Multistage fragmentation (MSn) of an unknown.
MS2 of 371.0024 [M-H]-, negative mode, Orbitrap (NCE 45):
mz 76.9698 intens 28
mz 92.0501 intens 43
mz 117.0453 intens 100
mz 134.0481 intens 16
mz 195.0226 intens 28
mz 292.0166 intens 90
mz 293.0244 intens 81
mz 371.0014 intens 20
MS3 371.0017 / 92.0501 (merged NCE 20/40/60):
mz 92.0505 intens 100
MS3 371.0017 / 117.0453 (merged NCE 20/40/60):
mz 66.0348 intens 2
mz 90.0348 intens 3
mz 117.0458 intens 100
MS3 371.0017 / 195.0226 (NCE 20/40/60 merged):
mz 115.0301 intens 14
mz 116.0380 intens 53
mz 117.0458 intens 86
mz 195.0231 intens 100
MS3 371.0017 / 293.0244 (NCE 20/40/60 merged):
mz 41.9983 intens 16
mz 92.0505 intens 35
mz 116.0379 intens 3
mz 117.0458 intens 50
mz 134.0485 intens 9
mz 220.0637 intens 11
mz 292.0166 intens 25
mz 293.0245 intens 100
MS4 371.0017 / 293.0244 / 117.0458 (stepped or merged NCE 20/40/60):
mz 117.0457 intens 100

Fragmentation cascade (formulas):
C15H13Cl2N2O3S-, minus C9H7Cl2NO3S gives C6H6N-
C15H13Cl2N2O3S-, minus C8H8Cl2O3S gives C7H5N2-
C15H13Cl2N2O3S-, minus C7H6Cl2O gives C8H7N2O2S-
C15H13Cl2N2O3S-, minus CH2O2S gives C14H11Cl2N2O-, minus C7H6Cl2O gives C7H5N2-
{"formula": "C15H14Cl2N2O3S", "class": "Benzene and substituted derivatives / Benzoic acids and derivatives", "smiles": "CS(=O)(=O)Nc1ccc(C(=O)NCc2ccc(Cl)cc2Cl)cc1"}
